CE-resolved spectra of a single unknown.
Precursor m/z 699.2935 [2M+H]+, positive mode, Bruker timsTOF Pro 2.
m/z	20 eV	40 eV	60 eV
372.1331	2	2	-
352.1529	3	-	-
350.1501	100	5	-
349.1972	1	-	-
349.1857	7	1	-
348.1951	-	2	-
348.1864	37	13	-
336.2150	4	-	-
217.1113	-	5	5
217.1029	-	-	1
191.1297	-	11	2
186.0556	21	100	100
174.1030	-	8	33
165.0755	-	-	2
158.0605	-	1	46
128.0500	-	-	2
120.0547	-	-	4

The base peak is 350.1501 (C20H20N3O3+) when the collision energy is low and 186.0556 (C11H8NO2+) when it is high.
{"fragments": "350.1501 C20H20N3O3+; 186.0556 C11H8NO2+; 158.0605 C10H8NO+", "formula": "C20H19N3O3", "smiles": "CN(C)C(=O)c1cccc(NC(=O)Cn2c(=O)ccc3ccccc32)c1", "name": "N,N-dimethyl-3-[2-(2-oxo-1,2-dihydroquinolin-1-yl)acetamido]benzamide"}
